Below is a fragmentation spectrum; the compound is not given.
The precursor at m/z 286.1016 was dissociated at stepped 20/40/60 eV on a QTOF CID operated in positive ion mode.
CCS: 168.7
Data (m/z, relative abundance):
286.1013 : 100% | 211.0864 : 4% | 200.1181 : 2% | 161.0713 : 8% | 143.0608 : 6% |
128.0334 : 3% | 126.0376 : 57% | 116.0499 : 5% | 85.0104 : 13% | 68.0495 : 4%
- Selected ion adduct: [M+H]+
- Anyone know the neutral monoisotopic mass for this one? 285.0936
- Precursor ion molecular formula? C15H16N3OS+
- Label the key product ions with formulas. 161.0713 C9H9N2O+, 143.0608 C9H7N2+, 126.0376 C6H8NS+
- State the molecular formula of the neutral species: C15H15N3OS
- Total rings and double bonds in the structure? 10
- Functional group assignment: benzene ring, thiazole, pyrimidine
- Which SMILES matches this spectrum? Cc1nc(C)c(Cn2cnc3c(C)cccc3c2=O)s1
